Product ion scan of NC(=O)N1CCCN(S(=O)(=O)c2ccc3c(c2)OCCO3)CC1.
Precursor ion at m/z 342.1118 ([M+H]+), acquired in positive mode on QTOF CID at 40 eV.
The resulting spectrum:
107.013 / 14 = C6H3O2+
126.079 / 6 = C6H10N2O+
135.044 / 100 = C8H7O2+
151.039 / 19
163.043 / 19
183.011 / 4 = C8H7O3S+
199.006 / 49 = C8H7O4S+
299.107 / 3 = C13H19N2O4S+
